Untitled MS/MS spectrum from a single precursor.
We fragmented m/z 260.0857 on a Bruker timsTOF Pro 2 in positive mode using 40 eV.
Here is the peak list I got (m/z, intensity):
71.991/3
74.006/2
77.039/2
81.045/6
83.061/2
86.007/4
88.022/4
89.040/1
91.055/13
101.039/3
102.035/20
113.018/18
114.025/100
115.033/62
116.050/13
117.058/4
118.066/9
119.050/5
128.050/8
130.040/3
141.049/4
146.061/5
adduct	[M+H]+
formula	C13H13N3OS
smiles	c1(OCCSc2nccn2C)ccc(C#N)cc1
